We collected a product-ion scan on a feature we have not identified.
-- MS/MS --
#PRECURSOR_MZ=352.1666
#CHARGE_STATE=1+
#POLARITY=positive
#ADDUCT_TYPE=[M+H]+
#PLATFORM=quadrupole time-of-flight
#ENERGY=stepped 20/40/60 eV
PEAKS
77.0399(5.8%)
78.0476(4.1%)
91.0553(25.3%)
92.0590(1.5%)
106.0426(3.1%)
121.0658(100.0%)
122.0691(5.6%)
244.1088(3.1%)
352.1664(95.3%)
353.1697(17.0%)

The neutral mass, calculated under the [M+H]+ assumption, is 352.1666 - 1.0073 = 351.1593 Da.
52 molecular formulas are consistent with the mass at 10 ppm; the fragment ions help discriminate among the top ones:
C17H22FN3O4 -0.3 ppm, 90%
C20H21N3O3 +2.9 ppm, 90%
C14H23F2N3O5 -3.6 ppm, 90%
C10H19F2N9O3 +4.1 ppm, 90%
C12H25N5O5S +4.8 ppm, 90%
Equal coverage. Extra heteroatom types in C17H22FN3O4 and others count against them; C20H21N3O3 stands (+2.9 ppm, RDBE 12).
The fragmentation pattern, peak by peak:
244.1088 C13H14N3O2+, loss of C7H8O
121.0658 C8H9O+, loss of C12H13N3O2
91.0553 C7H7+, loss of C13H15N3O3; benzyl/tropylium
78.0476 C6H6+, loss of C14H16N3O3
77.0399 C6H5+, loss of C14H17N3O3; phenyl
Rough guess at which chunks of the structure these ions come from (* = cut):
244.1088 *CNc1nccn(-c2ccc(OCC)cc2)c1=O
91.0553 *Cc1cccc(*)c1
Assigned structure CCOc1ccc(-n2ccnc(NCc3cccc(OC)c3)c2=O)cc1; molecular formula C20H21N3O3.
